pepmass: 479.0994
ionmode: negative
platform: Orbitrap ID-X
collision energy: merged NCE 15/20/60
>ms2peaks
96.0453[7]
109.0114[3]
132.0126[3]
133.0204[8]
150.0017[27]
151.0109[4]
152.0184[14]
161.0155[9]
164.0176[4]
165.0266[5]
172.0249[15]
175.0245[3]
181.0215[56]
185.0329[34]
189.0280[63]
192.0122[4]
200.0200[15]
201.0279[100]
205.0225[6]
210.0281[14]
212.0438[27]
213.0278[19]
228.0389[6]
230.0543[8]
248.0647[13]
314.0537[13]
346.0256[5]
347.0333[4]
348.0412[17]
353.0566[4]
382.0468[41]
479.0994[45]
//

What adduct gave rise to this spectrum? [M-H]-. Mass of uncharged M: 480.1079. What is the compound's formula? C21H19F3N4O4S. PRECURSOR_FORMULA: C21H18F3N4O4S-. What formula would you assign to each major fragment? 248.0647 C9H9F3N3O2-; 230.0543 C9H7F3N3O-; 212.0438 C9H5F3N3-; 201.0279 C8H4F3N2O-; 189.0280 C7H4F3N2O-; 185.0329 C8H4F3N2-; 150.0017 C7H4NOS-; 96.0453 C5H6NO-. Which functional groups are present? amide; aniline nitrogen; nitro; thioether; benzene ring; trifluoromethyl. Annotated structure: Cc1cc(CSc2ccccc2C(=O)NCCNc2ccc(C(F)(F)F)cc2[N+](=O)[O-])on1.
